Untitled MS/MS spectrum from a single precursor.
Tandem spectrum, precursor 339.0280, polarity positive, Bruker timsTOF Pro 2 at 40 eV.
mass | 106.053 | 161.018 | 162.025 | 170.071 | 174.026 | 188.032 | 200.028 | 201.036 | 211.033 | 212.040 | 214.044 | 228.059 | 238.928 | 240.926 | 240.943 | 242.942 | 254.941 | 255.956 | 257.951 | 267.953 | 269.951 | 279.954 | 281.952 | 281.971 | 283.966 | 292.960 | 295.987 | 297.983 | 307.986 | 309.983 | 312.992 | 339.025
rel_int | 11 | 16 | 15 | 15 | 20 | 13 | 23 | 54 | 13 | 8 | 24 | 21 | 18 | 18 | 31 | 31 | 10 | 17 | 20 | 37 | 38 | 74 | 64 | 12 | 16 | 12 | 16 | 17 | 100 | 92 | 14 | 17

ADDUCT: [M+H]+
NEUTRAL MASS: 338.0201
PRECURSOR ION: C13H16BrN4S+
FRAGMENTS: 307.986 C12H11BrN3S+, 279.954 C10H7BrN3S+, 267.953 C9H7BrN3S+, 240.943 C8H6BrN2S+, 228.059 C12H10N3S+, 214.044 C11H8N3S+, 201.036 C10H7N3S+, 200.028 C10H6N3S+
NEUTRAL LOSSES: CH5N (methylamine) to 307.986
FORMULA: C13H15BrN4S
RDBE: 8
GROUPS: secondary amine; aniline nitrogen; pyrrolidine; thiophene; aryl bromide
SMILES: CNC1CCN(c2ccc(-c3ccc(Br)s3)nn2)C1
